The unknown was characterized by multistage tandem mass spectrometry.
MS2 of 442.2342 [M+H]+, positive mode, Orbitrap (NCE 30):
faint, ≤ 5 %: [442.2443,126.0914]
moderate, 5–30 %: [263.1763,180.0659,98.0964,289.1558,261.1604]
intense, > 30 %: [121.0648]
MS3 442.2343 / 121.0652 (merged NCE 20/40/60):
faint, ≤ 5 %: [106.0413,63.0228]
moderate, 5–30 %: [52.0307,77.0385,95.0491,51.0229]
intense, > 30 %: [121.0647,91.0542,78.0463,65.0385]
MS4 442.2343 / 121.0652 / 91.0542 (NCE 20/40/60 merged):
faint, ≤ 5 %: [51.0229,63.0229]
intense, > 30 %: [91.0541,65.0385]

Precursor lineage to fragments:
C24H32N3O5+, minus C16H23N3O4 gives C8H9O+, minus CH2O gives C7H7+
Formula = C24H31N3O5
Smiles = COc1cccc(CNC(=O)C2(C)CCCN(C(=O)Nc3cc(OC)cc(OC)c3)C2)c1
Name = N1-(3,5-DIMETHOXYPHENYL)-N3-[(3-METHOXYPHENYL)METHYL]-3-METHYLPIPERIDINE-1,3-DICARBOXAMIDE
